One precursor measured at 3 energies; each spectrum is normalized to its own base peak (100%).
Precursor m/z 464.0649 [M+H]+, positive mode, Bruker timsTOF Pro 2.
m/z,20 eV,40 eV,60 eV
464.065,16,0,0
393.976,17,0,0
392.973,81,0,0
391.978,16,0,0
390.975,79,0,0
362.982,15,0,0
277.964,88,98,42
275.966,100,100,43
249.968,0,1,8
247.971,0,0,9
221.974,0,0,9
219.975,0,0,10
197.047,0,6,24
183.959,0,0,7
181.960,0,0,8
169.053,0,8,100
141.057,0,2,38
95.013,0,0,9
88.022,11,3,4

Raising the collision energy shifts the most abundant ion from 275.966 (C12H7BrNO2+) to 169.053 (C11H7NO+).
Fragments	390.975 C16H12BrN2O3S+, 275.966 C12H7BrNO2+, 219.975 C10H7BrN+, 197.047 C12H7NO2+, 169.053 C11H7NO+, 88.022 C3H6NS+
Formula	C20H22BrN3O3S
Smiles	CC(C)(C)NC(=O)C1CSCN1C(=O)c1ccc(Oc2cccc(Br)c2)nc1
